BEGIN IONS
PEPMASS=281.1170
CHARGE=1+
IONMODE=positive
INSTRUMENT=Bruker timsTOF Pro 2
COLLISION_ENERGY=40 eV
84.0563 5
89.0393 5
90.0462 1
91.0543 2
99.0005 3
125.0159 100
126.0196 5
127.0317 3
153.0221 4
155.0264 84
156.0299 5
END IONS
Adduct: [M+H]+
Precursor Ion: C13H18ClN4O+
Diagnostic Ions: 125.0159 = chlorobenzyl, 91.0543 = benzyl/tropylium
Formula: C13H17ClN4O
Smiles: COc1cc(Cl)ccc1CNC(C)c1ncnn1C
